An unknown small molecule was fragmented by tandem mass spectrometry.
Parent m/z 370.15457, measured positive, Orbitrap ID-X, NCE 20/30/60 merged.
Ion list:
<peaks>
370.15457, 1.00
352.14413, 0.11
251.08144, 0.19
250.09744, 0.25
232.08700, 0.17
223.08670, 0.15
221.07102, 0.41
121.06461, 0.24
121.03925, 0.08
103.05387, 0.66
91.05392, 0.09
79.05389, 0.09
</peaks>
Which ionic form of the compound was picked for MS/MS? [M+H]+. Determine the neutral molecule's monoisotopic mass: 369.1477. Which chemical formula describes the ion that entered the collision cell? C23H20N3O2+. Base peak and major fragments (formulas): 251.08144 C15H11N2O2+, 250.09744 C15H12N3O+, 221.07102 C14H9N2O+, 121.06461 C8H9O+, 103.05387 C8H7+. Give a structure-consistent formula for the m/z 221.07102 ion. C14H9N2O+. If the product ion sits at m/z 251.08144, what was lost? C8H9N. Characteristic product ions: 91.05392 = benzyl/tropylium. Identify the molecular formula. C23H19N3O2. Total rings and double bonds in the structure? 16. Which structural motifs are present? benzene ring; pyridine. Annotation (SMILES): c1ccc(C2COC(c3cccc(C4=NC(c5ccccc5)CO4)n3)=N2)cc1.
